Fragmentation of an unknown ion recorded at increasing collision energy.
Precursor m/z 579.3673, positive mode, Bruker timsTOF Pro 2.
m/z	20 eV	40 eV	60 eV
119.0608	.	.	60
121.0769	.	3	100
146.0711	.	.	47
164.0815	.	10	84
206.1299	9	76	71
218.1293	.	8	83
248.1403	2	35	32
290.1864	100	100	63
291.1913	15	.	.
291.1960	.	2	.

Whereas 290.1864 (C16H24N3O2+) is the most intense fragment under gentle conditions, 121.0769 (C7H9N2+) prevails under harsh ones.
{"adduct": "[2M+H]+", "formula": "C16H23N3O2", "smiles": "CC(C)N(C(=O)c1ccnc(C2CC2)n1)C1CCOCC1"}
